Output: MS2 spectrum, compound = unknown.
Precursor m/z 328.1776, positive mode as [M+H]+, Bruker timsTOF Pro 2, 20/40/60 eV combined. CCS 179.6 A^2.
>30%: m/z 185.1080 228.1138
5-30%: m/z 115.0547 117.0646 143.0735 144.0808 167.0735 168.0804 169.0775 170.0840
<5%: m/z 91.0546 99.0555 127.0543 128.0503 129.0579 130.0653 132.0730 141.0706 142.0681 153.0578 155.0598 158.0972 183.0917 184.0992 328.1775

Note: [M+H]+ assumed; M = 328.1776 - 1.0073 = 327.1703 Da.
The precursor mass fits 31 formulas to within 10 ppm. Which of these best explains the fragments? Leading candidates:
C17H21N5O2 +2.4 ppm, 99%
C9H25N7O4S +4.4 ppm, 86%
C12H19F2N9 -8.6 ppm, 95%
C22H21N3 -9.9 ppm, 64%
C15H20F3N5 +9.9 ppm, 89%
Top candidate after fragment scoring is C17H21N5O2 at +2.4 ppm with RDBE 10.
What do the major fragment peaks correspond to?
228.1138 C13H14N3O+, loss of C4H8N2O
185.1080 C12H13N2+, loss of C5H9N3O2
170.0840 C11H10N2+, loss of C6H12N3O2
169.0775 C11H9N2+, loss of C6H13N3O2
167.0735 C12H9N+, loss of C5H13N4O2
Substructure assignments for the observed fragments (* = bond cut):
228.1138 *C(=O)NCc1ccccc1-n1nc(C)cc1C
185.1080 *Cc1ccccc1-n1nc(C)cc1C
170.0840 *c1ccccc1-n1nc(C)cc1C
169.0775 *c1ccccc1-n1nc(C)cc1C
What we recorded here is N-{[2-(3,5-dimethyl-1H-pyrazol-1-yl)phenyl]methyl}-3-oxopiperazine-1-carboxamide, with formula C17H21N5O2 and SMILES Cc1cc(C)n(-c2ccccc2CNC(=O)N2CCNC(=O)C2)n1.
